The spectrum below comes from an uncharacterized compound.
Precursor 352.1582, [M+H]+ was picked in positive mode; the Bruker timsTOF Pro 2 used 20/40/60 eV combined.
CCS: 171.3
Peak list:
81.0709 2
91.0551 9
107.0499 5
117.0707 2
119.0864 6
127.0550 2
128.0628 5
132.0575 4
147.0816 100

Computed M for [M+H]+: 352.1582 - 1.0073 = 351.1509
Candidate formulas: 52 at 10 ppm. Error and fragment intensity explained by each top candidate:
C18H25NO4S +1.4 ppm, 100%
C21H22ClN3 +2.0 ppm, 100%
C19H21N5S -2.4 ppm, 100%
C20H27Cl2N -3.2 ppm, 100%
Fragment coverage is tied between C18H25NO4S and C21H22ClN3; the assignment is C18H25NO4S (+1.4 ppm, RDBE 7).
Can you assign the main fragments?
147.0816 C10H11O+, loss of C8H15NO3S
132.0575 C9H8O+, loss of C9H18NO3S
128.0628 C10H8+, loss of C8H18NO4S
119.0864 C9H11+, loss of C9H15NO4S
107.0499 C7H7O+, loss of C11H19NO3S; hydroxybenzyl
91.0551 C7H7+, loss of C11H19NO4S; benzyl/tropylium
Annotated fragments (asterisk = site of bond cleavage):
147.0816 *CCc1ccc2c(c1)CCO2
132.0575 *Cc1ccc2c(c1)CCO2
Compound: O=S(=O)(CCc1ccc2c(c1)CCO2)N1CCOCC2(CCC2)C1; Formula: C18H25NO4S
